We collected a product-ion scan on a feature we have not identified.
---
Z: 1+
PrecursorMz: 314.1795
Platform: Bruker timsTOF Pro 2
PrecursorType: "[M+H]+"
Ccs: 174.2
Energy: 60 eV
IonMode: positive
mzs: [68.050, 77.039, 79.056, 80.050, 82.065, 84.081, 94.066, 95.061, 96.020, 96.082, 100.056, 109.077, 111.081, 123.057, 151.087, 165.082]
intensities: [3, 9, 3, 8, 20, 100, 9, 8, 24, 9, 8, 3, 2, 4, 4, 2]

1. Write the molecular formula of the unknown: C14H21F2N5O
2. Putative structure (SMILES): CC1(CCNC(=O)c2cnnn2C2CCNCC2)CC1(F)F
3. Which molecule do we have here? N-[2-(2,2-difluoro-1-methylcyclopropyl)ethyl]-1-(piperidin-4-yl)-1H-1,2,3-triazole-5-carboxamide
